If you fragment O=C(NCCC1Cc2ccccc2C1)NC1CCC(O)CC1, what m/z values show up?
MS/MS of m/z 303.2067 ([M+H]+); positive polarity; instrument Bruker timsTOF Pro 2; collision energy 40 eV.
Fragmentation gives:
small peaks, 0-5%:
79.056 [C6H7+]	98.097 [C6H12N+]	115.055 [C9H7+]	143.086 [C11H11+]	205.134 [C12H17N2O+]
mid-size peaks, 5-30%:
81.071 [C6H9+]	91.055 [C7H7+]	105.071 [C8H9+]	130.078 [C10H10+]
big peaks, 30-100%:
117.071 [C9H9+]	145.102 [C11H13+]
